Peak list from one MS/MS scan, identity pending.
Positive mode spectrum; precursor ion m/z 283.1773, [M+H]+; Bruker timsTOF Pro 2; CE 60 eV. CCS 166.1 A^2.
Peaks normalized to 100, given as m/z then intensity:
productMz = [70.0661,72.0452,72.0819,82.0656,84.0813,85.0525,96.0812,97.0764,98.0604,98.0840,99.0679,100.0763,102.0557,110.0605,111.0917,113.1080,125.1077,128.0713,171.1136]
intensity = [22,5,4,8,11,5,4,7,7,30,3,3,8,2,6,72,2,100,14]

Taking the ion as [M+H]+, the neutral mass is 283.1773 - 1.0073 = 282.1700 Da.
Tolerance 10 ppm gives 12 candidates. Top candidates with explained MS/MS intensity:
C13H22N4O3 +3.0 ppm, 100%
C11H24F2N4S +3.7 ppm, 60%
C11H19FN8 -5.8 ppm, 61%
C8H20F2N8O -9.9 ppm, 99%
C13H22N4O3 (+3.0 ppm, RDBE 5) gives the best fit to the product ions.
Fragment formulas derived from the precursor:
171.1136 C8H15N2O2+, loss of C5H8N2O
128.0713 C6H10NO2+, loss of C7H13N3O
113.1080 C6H13N2+, loss of C7H10N2O3
98.0840 C5H10N2+, loss of C8H13N2O3
70.0661 C4H8N+, loss of C9H15N3O3
The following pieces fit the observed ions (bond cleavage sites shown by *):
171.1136 *C(C)N1CCN(C(=O)CO)CC1
128.0713 *CCN(CC*)C(=O)CO
113.1080 *C(C)N1CCN(*)CC1
Result: N-(2-cyanoethyl)-2-[4-(2-hydroxyacetyl)piperazin-1-yl]-N-methylpropanamide | C13H22N4O3 | CC(C(=O)N(C)CCC#N)N1CCN(C(=O)CO)CC1
